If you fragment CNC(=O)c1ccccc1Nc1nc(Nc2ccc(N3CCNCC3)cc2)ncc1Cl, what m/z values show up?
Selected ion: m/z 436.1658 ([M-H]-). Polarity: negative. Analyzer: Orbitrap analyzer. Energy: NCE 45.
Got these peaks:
100.9910:10 131.0486:3 132.0692:2 157.0643:5 174.0668:4 176.1188:3 198.0667:3 201.1140:100 216.1247:2 223.0618:2 259.0381:4 317.1270:15 379.1422:4 400.1870:4 405.1215:14 436.1634:14
